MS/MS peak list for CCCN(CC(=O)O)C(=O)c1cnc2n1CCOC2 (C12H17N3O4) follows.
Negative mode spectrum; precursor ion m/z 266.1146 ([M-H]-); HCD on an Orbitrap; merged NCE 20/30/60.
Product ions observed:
"m/z","INTENSITY","assignment"
"266.1142","61","C12H16N3O4-"
"222.1243","38","C11H16N3O2-"
"194.1292","4","C10H16N3O-"
"192.1136","100","C10H14N3O-"
"166.0979","11","C8H12N3O-"
"165.1027","10",""
"119.0246","6","C6H3N2O-"
"66.0344","5","C4H4N-"
